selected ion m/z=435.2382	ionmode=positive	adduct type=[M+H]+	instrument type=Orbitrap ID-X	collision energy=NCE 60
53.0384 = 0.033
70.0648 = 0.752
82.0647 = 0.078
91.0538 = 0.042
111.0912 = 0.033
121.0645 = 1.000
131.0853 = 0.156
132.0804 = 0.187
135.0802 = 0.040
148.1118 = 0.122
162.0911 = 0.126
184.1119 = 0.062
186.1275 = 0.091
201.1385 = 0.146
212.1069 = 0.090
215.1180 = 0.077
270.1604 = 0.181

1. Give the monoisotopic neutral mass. 434.2318
2. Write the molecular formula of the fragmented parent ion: C25H31N4O3+
3. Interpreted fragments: 132.0804 C9H10N+, 121.0645 C8H9O+, 70.0648 C4H8N+
4. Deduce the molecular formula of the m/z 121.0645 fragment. C8H9O+
5. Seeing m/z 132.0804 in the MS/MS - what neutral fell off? C16H21N3O3
6. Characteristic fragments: 91.0538 = benzyl/tropylium
7. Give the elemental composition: C25H30N4O3
8. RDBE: 13
9. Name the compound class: Organic acids and derivatives / Carboxylic acids and derivatives
10. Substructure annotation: amide, lactam, methoxy, tertiary amine, benzene ring, piperidine
11. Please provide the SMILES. COc1cccc(CNC(=O)CN2CCC3(CC2)N=C(c2ccc(C)c(C)c2)C(=O)N3)c1
